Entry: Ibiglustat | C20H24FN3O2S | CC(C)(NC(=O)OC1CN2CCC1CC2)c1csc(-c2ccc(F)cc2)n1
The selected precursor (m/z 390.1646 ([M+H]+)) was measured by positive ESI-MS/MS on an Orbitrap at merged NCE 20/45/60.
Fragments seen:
390.1644/33% | 220.0596/100% | 171.1130/33% | 128.1070/16% | 110.0965/28% | 99.0262/6% | 82.0651/12% | 65.0386/7%
